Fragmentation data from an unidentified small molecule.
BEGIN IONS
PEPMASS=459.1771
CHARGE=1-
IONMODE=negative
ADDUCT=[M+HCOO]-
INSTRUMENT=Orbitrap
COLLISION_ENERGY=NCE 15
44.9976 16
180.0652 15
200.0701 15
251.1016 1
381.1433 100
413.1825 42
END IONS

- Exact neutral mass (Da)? 414.1791
- Which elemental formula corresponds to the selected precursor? C23H27N2O8-
- Proposed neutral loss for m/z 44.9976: C22H26N2O6
- Formula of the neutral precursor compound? C22H26N2O6
- Rings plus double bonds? 11
- Functional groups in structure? ester; amide; methoxy; benzene ring
- What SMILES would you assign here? O=C(OC)C(Cc1ccccc1)NC(=O)CCNC(=O)c1ccc(OC)c(OC)c1
